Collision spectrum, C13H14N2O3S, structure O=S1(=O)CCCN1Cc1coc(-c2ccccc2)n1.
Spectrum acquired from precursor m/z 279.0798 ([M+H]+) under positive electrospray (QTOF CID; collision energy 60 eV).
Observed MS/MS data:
- Big peaks: 77.0387, 103.0545
- Mid-size peaks: 130.0655
- Small peaks: 102.0462
Collision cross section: 157.4
